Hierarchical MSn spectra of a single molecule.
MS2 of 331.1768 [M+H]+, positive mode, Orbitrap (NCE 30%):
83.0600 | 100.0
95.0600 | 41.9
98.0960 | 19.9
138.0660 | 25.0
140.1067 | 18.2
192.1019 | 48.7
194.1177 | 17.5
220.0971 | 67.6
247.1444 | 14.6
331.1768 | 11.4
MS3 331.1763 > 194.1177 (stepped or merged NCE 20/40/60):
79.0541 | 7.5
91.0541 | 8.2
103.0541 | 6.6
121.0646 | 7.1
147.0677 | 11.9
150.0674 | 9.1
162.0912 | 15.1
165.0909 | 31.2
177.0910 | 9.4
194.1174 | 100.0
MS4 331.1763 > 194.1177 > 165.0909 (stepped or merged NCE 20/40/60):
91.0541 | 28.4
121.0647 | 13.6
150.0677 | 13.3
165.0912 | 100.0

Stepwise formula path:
C17H23N4O3+ -(C6H7N3O)-> C11H16NO2+ -(CH3N)-> C10H13O2+
{"formula": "C17H22N4O3", "smiles": "COc1cc2c(cc1OC)CN(C(=O)NCc1cn[nH]c1C)CC2"}
